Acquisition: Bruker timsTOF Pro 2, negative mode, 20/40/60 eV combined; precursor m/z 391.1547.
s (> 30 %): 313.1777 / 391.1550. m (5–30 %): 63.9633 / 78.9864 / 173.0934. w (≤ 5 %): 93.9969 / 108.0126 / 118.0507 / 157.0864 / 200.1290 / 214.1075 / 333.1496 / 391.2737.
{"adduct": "[M-H]-", "fragments": "313.1777 C15H25N2O5-, 173.0934 C7H13N2O3-, 78.9864 CH3O2S-", "formula": "C16H28N2O7S", "groups": "carboxylic acid; amide; sulfonamide; morpholine", "smiles": "CS(=O)(=O)N(CC(=O)O)CC1CN(C(=O)COC2CCCCC2)CCO1"}
